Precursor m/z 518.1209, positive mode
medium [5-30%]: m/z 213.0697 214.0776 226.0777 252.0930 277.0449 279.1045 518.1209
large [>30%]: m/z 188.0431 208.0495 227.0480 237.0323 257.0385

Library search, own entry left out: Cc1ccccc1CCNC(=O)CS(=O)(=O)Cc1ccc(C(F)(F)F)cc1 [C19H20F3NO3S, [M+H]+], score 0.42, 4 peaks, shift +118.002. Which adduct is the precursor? [M+H]+. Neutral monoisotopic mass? 517.1137. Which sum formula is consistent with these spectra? C25H14F7N5. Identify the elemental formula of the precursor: C25H15F7N5+. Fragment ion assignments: 226.0777 C13H9FN3+, 214.0776 C12H9FN3+. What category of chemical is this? Diazines / Pyridazines and derivatives. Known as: Tegobuvir. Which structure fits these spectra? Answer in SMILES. Fc1ccccc1-c1nc2ccn(Cc3ccc(-c4ccc(C(F)(F)F)cc4C(F)(F)F)nn3)cc-2n1. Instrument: Orbitrap ID-X. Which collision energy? NCE 60%.
